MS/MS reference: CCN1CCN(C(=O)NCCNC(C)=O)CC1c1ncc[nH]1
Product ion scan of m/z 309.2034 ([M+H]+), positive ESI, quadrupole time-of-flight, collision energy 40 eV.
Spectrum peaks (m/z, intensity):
69.0449 , 3 "C3H5N2+"
83.0605 , 3 "C4H7N2+"
84.0683 , 19 "C4H8N2+"
84.0807 , 11 "C5H10N+"
87.0554 , 48 "C3H7N2O+"
99.0921 , 3 "C5H11N2+"
111.0923 , 14 "C6H11N2+"
113.1079 , 100 "C6H13N2+"
129.0660 , 3 "C5H9N2O2+"
CCS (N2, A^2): 169.7
